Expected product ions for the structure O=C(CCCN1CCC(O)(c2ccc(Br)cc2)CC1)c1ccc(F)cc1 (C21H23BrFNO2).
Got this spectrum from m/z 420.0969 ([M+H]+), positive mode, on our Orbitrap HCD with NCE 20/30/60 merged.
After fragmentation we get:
30-100% | 123.0239 [C7H4FO+]	165.0712 [C10H10FO+]
5-30% | 420.0978 [C21H24BrFNO2+]
0-5% | 113.0396
